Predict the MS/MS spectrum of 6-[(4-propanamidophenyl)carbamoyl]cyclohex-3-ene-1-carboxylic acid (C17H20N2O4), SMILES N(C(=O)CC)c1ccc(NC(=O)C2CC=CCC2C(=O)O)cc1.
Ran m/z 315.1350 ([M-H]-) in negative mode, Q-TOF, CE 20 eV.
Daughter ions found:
peak_list = [(107.050, 85, "C7H7O-"), (151.040, 999, "C8H7O3-"), (163.088, 641, "C9H11N2O-"), (189.067, 67, "C10H9N2O2-"), (269.131, 28, "C16H17N2O2-"), (271.145, 556, "C16H19N2O2-"), (297.125, 254, "C17H17N2O3-"), (315.135, 769, "C17H19N2O4-")]
Collision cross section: 182.8
